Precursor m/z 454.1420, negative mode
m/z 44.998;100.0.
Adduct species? [M+HCOO]-. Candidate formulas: C22H20FN3O4 (0.0 ppm), C13H30F2N3O3PS2 (+0.9 ppm), C12H26F3N5O3S2 (+2.2 ppm), C17H30Cl2N3O2P (-3.6 ppm); 80 CHNOPSFCl formulas within 5 ppm. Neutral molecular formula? C22H20FN3O4. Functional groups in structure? amide, alcohol, benzene ring, piperazine, aryl fluoride. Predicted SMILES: O=C(c1ccc(-c2nc3ccc(F)cc3o2)cc1)N1CCN(C(=O)C2(O)CC2)CC1. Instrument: Orbitrap ID-X. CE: 20% (normalized).
